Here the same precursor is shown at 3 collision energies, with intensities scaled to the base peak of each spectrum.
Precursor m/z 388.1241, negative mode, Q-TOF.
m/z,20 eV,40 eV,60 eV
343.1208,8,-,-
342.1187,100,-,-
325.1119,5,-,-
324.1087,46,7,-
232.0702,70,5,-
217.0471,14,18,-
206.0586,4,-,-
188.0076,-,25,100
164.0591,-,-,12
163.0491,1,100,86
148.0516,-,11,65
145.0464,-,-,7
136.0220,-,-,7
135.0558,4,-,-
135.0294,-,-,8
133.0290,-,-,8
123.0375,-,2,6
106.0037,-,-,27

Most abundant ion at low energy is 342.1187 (C14H15F3N5O2-); at high energy it is 188.0076 (C6HF3N3O-).
Adduct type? [M+HCOO]-. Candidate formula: C14H16F3N5O2. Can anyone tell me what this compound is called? 1-ethyl-N-[(1S,2R,3R)-3-hydroxy-2-(1H-pyrazol-1-yl)cyclobutyl]-3-(trifluoromethyl)-1H-pyrazole-4-carboxamide. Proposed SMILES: CCn1cc(C(=O)NC2CC(O)C2n2cccn2)c(C(F)(F)F)n1.
